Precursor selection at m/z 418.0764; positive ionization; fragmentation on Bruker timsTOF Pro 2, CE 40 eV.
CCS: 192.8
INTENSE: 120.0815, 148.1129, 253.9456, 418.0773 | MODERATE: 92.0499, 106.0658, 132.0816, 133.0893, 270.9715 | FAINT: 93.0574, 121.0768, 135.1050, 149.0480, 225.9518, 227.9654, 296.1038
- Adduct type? [M+H]+
- What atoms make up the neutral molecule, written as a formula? C19H20BrN3O3
- 2D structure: CC(C)C(CNC(=O)c1cc2c(cc1Br)NC(=O)CO2)c1cccnc1
- Give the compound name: 6-bromo-N-[3-methyl-2-(pyridin-3-yl)butyl]-3-oxo-3,4-dihydro-2H-1,4-benzoxazine-7-carboxamide
